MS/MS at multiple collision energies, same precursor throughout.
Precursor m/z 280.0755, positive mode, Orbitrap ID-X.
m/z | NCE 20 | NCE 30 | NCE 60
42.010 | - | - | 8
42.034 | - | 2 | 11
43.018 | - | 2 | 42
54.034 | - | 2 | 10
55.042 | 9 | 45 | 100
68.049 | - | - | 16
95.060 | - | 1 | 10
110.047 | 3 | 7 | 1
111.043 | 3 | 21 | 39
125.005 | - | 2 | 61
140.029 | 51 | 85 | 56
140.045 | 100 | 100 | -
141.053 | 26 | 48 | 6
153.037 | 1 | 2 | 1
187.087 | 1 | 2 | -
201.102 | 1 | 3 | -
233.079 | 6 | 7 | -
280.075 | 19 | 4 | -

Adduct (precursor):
[M+H]+
Can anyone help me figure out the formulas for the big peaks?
141.053 C5H7N3O2+, 140.045 C5H6N3O2+, 140.029 C7H8OS+, 125.005 C6H5OS+, 111.043 C4H5N3O+, 95.060 C5H7N2+
Proposed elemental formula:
C12H13N3O3S
Name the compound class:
Imidazoles
Identify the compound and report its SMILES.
CSc1ccc(OCc2ncc([N+](=O)[O-])n2C)cc1
Identity:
Fexinidazole
